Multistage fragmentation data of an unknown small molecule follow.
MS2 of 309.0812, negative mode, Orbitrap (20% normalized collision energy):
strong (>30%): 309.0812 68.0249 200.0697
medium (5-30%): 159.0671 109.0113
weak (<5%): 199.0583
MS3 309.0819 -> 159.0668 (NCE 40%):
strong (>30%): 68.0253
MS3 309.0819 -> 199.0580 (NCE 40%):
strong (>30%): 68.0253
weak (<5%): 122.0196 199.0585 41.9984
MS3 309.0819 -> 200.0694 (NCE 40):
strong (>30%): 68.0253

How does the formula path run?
C16H13N4OS- -(C3H2N4O)-> C13H11S-
C16H13N4OS- -(C6H5S)-> C10H8N4O-
Q: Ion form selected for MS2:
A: [M-H]-
Q: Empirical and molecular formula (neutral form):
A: C16H14N4OS
Q: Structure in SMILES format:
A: C(Sc1ccccc1)(C(=O)Nn1cnnc1)c1ccccc1
